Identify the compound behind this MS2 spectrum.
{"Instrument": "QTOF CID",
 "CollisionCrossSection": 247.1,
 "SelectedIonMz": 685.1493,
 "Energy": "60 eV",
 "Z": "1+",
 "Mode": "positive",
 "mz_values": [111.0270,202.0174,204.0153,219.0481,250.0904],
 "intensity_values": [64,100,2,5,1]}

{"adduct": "[2M+H]+", "precursor_ion": "C28H37N4O8S4+", "formula": "C14H18N2O4S2", "groups": "amide; sulfonamide; furan; thiophene", "smiles": "CNS(=O)(=O)c1cc(C(=O)N(C)Cc2sccc2C)c(C)o1", "name": "N,2-dimethyl-5-(methylsulfamoyl)-N-[(3-methylthiophen-2-yl)methyl]furan-3-carboxamide"}
